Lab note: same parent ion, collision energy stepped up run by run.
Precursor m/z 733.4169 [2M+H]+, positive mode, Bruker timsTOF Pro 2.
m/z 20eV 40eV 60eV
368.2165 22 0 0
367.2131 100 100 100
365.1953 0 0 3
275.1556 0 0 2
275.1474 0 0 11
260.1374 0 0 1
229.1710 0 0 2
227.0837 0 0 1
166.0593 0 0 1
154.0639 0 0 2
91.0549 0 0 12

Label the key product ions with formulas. 367.2131 C21H27N4O2+, 91.0549 C7H7+. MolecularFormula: C21H26N4O2. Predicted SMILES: COc1ccc(C(=O)N2CCC3(CCN(Cc4ccccc4)C3)CC2)nn1.
